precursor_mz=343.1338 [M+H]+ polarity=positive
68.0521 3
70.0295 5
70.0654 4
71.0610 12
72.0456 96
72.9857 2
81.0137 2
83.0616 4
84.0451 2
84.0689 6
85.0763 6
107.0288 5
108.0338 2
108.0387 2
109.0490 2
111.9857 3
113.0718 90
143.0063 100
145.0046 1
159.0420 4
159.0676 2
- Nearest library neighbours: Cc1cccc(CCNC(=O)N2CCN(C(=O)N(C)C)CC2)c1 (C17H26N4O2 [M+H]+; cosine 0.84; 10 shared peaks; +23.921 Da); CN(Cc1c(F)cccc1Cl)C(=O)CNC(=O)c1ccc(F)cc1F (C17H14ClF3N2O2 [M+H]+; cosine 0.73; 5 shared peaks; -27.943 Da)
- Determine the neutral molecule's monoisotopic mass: 342.1259
- Which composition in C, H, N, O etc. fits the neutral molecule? C15H20ClFN4O2
- Detected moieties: urea, benzene ring, piperazine, aryl fluoride, aryl chloride
- Structure, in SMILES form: CN(C)C(=O)N1CCN(C(=O)NCc2ccc(Cl)cc2F)CC1
- Instrument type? Bruker timsTOF Pro 2
- CE: 60 eV
- Collision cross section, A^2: 168.9
